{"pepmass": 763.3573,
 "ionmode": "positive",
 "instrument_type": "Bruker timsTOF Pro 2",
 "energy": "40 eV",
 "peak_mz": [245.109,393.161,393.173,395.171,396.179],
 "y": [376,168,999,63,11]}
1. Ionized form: [2M+Na]+
2. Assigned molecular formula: C20H26N4OS
3. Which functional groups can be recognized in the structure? aniline nitrogen, urea, benzene ring, piperidine, thiazole
4. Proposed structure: CNc1ccc(NC(=O)N2CCCC(c3nc4c(s3)CCCC4)C2)cc1
5. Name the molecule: N-[4-(methylamino)phenyl]-3-(4,5,6,7-tetrahydro-1,3-benzothiazol-2-yl)piperidine-1-carboxamide
